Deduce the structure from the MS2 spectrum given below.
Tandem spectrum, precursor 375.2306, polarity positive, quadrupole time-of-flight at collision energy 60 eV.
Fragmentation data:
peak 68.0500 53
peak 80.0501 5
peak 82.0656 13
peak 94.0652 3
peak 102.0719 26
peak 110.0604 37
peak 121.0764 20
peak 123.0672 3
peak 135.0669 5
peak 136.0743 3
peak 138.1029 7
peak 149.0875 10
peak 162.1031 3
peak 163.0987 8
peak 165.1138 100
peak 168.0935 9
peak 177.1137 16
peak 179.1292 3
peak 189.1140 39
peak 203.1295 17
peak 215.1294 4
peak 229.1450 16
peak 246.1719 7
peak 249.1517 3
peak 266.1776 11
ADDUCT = [M+H]+
FORMULA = C19H27FN6O
SMILES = Cc1noc(C)c1CN1CC(F)CC1CNc1cc(N2CCCC2)ncn1
